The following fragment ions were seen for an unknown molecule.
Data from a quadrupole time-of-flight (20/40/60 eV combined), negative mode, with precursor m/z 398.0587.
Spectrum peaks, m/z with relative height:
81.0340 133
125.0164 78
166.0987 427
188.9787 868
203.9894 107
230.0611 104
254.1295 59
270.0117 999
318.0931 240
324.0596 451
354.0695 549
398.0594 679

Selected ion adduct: [M-H]-. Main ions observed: 354.0695 C15H17ClN3O3S-, 324.0596 C14H15ClN3O2S-, 318.0931 C15H16N3O3S-, 270.0117 C10H9ClN3O2S-, 203.9894 C7H7ClNO2S-, 188.9787 C7H6ClO2S-, 166.0987 C8H12N3O-, 125.0164 C7H6Cl-. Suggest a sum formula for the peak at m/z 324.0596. C14H15ClN3O2S-. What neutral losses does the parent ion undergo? CO2 (carbon dioxide) to 354.0695. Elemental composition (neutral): C16H18ClN3O5S. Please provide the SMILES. n1c(NS(=O)(=O)c2cc(Cl)c(C)c(C(=O)O)c2)ccn1C1CCOCC1. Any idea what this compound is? 3-chloro-2-methyl-5-{[1-(oxan-4-yl)-1H-pyrazol-3-yl]sulfamoyl}benzoic acid.
